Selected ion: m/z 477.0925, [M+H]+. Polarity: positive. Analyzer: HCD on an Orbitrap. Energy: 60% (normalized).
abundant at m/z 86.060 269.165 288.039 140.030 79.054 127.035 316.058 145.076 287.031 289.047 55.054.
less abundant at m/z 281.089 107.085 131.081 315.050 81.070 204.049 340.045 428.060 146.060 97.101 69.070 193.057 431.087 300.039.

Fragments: 431.087 C24H14ClF2N4+; 428.060 C24H12ClFN3O2+; 340.045 C18H9ClF2N3+; 140.030 C7H4F2N+; 79.054 C6H7+
Neutral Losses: CH2O2 (formic acid (or H2O + CO)) to 431.087
Formula: C25H15ClF2N4O2
Rdbe: 19
Class: Benzazepines
Groups: carboxylic acid; aniline nitrogen; benzene ring; pyrimidine; aryl fluoride; aryl chloride
Smiles: O=C(O)c1ccc(Nc2ncc3c(n2)-c2ccc(Cl)cc2C(c2c(F)cccc2F)=NC3)cc1
